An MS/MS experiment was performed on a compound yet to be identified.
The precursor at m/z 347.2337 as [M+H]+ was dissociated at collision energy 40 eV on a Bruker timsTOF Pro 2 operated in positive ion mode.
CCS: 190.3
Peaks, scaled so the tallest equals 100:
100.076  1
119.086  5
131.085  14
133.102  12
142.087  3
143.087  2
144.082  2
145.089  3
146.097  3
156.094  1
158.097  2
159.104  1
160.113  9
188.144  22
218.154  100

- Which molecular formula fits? C20H30N2O3
- What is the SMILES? Cc1ccc(C)c(C2CN(CCC(=O)N3CCOCC3)C(C)CO2)c1
